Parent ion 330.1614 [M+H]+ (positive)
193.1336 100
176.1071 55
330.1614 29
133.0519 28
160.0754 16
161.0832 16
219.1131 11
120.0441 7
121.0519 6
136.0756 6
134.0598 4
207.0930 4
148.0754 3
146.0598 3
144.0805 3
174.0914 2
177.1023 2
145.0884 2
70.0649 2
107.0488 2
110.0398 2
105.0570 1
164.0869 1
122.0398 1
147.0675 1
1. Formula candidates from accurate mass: C9H22F2N7O2P (+0.2 ppm), C18H20FN3O2 (+0.5 ppm), C15H24ClF4N (+2.4 ppm), C12H26Cl2FN5 (-2.4 ppm), C10H27N5O3S2 (-4.3 ppm); 19 CHNOPSFCl formulas within 5 ppm
2. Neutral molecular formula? C18H20FN3O2
3. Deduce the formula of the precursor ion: C18H21FN3O2+
4. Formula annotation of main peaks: 193.1336 C11H17N2O+, 176.1071 C11H14NO+, 133.0519 C8H7NO+
5. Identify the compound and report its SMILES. COc1ccccc1N1CCC(NC(=O)Nc2cccc(F)c2)C1
6. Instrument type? Orbitrap ID-X
7. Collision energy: merged NCE 20/30/60
